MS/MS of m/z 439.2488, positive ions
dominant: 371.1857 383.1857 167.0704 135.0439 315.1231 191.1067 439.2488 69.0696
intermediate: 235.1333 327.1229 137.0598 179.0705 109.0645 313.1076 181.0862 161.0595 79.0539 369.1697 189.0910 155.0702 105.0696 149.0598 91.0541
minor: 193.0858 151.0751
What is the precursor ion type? [M+H]+. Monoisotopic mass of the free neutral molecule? 438.2406. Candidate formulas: C18H36FN4O5P (+1.8 ppm), C27H34O5 (+2.1 ppm), C22H35ClF4N2 (-2.2 ppm); 43 CHNOPSFCl formulas within 5 ppm. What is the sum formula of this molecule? C27H34O5. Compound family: O-methylated isoflavonoids. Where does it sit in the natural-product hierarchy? Shikimates and Phenylpropanoids; Isoflavonoids. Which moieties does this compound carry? phenol; methoxy; benzene ring; prenyl. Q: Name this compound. Licorisoflavan A. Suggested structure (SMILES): COc1cc2c(c(OC)c1CC=C(C)C)CC(c1ccc(O)c(CC=C(C)C)c1O)CO2. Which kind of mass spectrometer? Orbitrap ID-X. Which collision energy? NCE 15/20/60 merged.
